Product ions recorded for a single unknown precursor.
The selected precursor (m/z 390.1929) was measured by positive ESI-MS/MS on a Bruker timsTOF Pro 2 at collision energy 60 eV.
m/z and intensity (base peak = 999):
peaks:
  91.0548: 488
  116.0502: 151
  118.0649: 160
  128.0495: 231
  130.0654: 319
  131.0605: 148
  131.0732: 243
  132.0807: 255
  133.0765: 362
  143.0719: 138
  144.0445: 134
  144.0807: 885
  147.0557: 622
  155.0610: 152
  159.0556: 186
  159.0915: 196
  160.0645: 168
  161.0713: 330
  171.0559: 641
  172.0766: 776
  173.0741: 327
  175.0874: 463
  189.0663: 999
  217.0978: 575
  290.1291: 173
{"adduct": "[M+H]+", "neutral_mass": "389.1852", "precursor_ion": "C22H24N5O2+", "fragments": "189.0663 C10H9N2O2+, 172.0766 C11H10NO+, 144.0807 C10H10N+", "formula": "C22H23N5O2", "rdbe": "14", "groups": "amide; lactam; benzene ring", "smiles": "c1(C(=O)Nc2ccc3c(c2)CCC(=O)N3CC)nnn(-c2ccc(C)cc2)c1C"}
